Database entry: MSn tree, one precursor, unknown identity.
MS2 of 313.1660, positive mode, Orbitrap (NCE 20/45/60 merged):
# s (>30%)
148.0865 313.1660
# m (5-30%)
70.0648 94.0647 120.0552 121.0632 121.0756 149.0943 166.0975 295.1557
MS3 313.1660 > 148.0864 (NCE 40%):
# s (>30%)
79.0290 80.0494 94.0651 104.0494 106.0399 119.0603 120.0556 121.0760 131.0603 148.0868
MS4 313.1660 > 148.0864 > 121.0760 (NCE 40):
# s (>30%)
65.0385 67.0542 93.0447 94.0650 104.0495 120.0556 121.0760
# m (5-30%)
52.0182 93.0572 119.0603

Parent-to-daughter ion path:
C17H21N4O2+ -(C9H11NO2)-> C8H10N3+ -(CHN)-> C7H9N2+
Adduct	[M+H]+
Formula	C17H20N4O2
Smiles	CCOc1ccc(NC(=O)c2cncc(N3CCCC3)n2)cc1
